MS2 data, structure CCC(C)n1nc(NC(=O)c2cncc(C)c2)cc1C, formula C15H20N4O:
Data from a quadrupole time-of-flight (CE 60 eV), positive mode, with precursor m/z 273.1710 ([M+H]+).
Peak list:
65.040	87
77.039	34	C6H5+
78.035	176	C5H4N+
81.046	29	C4H5N2+
92.050	999	C6H6N+
93.058	494	C6H7N+
94.066	637	C6H8N+
96.056	140	C4H6N3+
104.050	28	C7H6N+
119.061	158	C7H7N2+
120.045	69	C7H6NO+
124.051	490	C5H6N3O+
131.060	25
137.072	45	C7H9N2O+
145.076	28
199.099	150	C11H11N4+
Ion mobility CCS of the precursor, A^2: 169.0
